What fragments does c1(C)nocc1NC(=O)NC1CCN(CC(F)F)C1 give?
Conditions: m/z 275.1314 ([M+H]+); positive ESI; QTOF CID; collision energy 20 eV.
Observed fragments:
134.078: 33 C6H10F2N+
149.053: 2 C5H7F2N2O+
151.105: 100 C6H13F2N2+
177.084: 13 C7H11F2N2O+
275.132: 55 C11H17F2N4O2+
CCS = 161.5
